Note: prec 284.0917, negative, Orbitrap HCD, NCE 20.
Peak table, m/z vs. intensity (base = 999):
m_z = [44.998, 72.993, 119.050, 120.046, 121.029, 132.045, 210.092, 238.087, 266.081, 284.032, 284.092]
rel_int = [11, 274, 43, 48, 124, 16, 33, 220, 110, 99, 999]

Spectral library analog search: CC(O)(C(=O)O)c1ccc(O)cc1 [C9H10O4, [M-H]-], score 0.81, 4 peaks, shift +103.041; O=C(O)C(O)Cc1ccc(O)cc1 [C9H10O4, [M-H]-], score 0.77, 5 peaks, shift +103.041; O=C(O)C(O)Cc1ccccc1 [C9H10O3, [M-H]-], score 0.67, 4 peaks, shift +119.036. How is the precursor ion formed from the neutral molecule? [M-H]-. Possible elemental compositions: C10H16N5O3P (-0.3 ppm), C17H16FNS (+0.8 ppm), C11H16ClN5O2 (-1.0 ppm), C16H15NO4 (-4.0 ppm), C14H14F3NO2 (+4.6 ppm); 18 CHNOPSFCl formulas within 5 ppm. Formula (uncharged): C16H15NO4. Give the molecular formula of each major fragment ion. 266.081 C16H12NO3-; 238.087 C15H12NO2-; 72.993 C2HO3-. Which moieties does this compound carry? carboxylic acid, amide, alcohol, benzene ring. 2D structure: O=C(NC(c1ccccc1)C(O)C(=O)O)c1ccccc1. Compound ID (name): N-Benzoyl-(2R,3S)-3-phenylisoserine.
